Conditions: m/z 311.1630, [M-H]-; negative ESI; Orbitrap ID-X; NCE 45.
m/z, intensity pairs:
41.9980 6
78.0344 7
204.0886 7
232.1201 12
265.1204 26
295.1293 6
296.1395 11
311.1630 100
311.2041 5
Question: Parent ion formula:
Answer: C16H19N6O-
Question: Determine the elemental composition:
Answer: C16H20N6O
Question: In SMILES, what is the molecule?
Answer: CN(C)c1nc(N2CCCC2)ncc1NC(=O)c1cccnc1
